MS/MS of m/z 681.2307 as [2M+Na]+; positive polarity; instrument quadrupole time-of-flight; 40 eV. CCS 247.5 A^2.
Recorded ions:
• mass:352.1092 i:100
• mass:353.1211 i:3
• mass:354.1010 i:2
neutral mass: 329.1209
formula: C14H20FN3O3S
precursor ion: C28H40F2N6NaO6S2+
